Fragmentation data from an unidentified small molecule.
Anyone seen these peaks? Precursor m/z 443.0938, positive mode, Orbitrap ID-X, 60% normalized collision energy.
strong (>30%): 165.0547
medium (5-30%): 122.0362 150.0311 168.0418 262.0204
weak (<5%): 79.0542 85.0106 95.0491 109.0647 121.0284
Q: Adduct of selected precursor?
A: [M+H]+
Q: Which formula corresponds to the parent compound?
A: C21H19ClN4O3S
Q: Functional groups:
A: amide, methoxy, benzene ring, thiazole, aryl chloride
Q: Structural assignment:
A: COc1cccc(C(=O)NCCc2csc3nc(-c4ccc(Cl)cc4)nn23)c1OC
